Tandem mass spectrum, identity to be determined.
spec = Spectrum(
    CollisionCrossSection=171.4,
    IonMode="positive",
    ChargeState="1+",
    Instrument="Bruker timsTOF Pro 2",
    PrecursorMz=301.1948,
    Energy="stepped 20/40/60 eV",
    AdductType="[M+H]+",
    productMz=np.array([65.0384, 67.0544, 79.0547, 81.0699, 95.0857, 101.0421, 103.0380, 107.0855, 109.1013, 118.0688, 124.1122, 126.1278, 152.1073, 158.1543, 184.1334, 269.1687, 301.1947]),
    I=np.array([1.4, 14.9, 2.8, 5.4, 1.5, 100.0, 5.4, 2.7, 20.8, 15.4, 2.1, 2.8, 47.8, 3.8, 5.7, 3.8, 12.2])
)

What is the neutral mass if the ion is [M+H]+? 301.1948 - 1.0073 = 300.1875 Da.
Within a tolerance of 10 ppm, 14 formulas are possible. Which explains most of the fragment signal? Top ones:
C15H28N2O2S +1.2 ppm, 97%
C8H25FN8OS +6.4 ppm, 70%
C15H25FN2O3 +8.7 ppm, 46%
C13H27F3N2S +9.4 ppm, 50%
C15H28N2O2S accounts for the largest share of fragment intensity and is selected (+1.2 ppm, RDBE 3).
Given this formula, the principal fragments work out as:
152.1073 C9H14NO+, loss of C6H15NOS
118.0688 C5H12NS+, loss of C10H17NO2
109.1013 C8H13+, loss of C7H16N2O2S
101.0421 C5H9S+, loss of C10H20N2O2
67.0544 C5H7+, loss of C10H22N2O2S
Fragment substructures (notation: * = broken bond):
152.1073 *CCC1(CNC(*)=O)CCCC1
118.0688 *NCC1CCCS1
109.1013 *CCC1(C*)CCCC1
101.0421 *CC1CCCS1
ID: COCCC1(CNC(=O)NCC2CCCS2)CCCC1  FORMULA: C15H28N2O2S
